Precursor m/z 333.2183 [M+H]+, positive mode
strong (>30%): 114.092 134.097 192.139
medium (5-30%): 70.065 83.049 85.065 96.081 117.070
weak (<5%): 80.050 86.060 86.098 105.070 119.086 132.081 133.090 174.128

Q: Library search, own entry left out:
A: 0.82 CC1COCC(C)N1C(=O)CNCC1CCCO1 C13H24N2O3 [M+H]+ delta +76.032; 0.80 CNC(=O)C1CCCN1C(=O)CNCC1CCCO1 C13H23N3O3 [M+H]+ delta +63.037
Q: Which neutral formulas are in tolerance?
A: C12H28N8OS (+1.0 ppm), C19H28N2O3 (+3.1 ppm), C19H31ClF2 (+8.4 ppm); 19 CHNOPSFCl formulas within 10 ppm
Q: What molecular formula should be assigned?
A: C19H28N2O3
Q: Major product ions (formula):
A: 192.139 C12H18NO+; 134.097 C9H12N+; 117.070 C9H9+; 114.092 C6H12NO+; 96.081 C6H10N+; 85.065 C5H9O+; 83.049 C5H7O+; 70.065 C4H8N+
Q: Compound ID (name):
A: 1-[5-methyl-2-(2-methylphenyl)morpholin-4-yl]-2-{[(oxolan-2-yl)methyl]amino}ethan-1-one
Q: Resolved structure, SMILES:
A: O1CC(C)N(C(=O)CNCC2CCCO2)CC1c1ccccc1C
Q: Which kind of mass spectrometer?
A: Bruker timsTOF Pro 2
Q: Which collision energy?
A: 40 eV
Q: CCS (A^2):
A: 177.9
